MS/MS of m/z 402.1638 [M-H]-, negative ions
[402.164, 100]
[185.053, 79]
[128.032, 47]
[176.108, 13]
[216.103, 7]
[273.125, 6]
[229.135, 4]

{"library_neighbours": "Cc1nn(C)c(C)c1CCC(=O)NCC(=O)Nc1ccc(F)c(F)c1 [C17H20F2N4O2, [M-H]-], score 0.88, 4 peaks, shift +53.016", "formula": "C21H23F2N3O3", "fragments": "273.125 C15H17N2O3-; 216.103 C13H14NO2-; 185.053 C8H7F2N2O-; 176.108 C11H14NO-; 128.032 C6H4F2N-", "name": "2-[(4-tert-butylphenyl)formamido]-N-{[(3,4-difluorophenyl)carbamoyl]methyl}acetamide", "smiles": "C(NC(=O)c1ccc(C(C)(C)C)cc1)C(=O)NCC(=O)Nc1ccc(F)c(F)c1", "instrument": "Bruker timsTOF Pro 2", "collision_energy": "20/40/60 eV combined", "ccs": "201.9"}
